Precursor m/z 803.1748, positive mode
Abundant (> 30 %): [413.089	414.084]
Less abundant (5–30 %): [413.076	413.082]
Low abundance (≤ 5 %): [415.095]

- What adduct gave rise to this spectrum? [2M+Na]+
- Anyone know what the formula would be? C18H13F3N4O3
- What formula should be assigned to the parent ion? C36H26F6N8NaO6+
- MS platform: Bruker timsTOF Pro 2
- Energy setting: 40 eV
- Collision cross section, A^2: 259.9
